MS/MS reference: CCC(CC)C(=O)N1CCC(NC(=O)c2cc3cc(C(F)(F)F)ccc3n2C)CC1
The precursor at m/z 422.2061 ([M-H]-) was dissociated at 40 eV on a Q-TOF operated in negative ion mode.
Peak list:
s [>30%]: 198.054
m [5-30%]: 178.048,196.039
